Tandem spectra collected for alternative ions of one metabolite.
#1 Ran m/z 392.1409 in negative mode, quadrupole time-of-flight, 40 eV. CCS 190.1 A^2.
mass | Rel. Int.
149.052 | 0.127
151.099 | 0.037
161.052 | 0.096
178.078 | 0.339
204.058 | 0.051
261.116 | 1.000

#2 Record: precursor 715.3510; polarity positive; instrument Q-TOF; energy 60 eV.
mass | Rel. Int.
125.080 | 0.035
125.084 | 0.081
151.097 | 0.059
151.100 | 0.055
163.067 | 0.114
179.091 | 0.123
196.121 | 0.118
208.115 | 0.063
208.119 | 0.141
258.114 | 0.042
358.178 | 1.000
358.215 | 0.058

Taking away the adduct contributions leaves 357.1715 from 392.1409 as [M+Cl]-; 357.1719 from 715.3510 as [2M+H]+.
Empirical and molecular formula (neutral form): C17H20FN7O. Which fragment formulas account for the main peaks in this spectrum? from the [2M+H]+ precursor, 358.178 C17H21FN7O+; 208.119 C9H14N5O+; 151.097 C7H11N4+. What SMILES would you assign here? Cc1nnc2n1CC(C(=O)NCCc1nc3cc(F)ccc3[nH]1)N(C)C2.
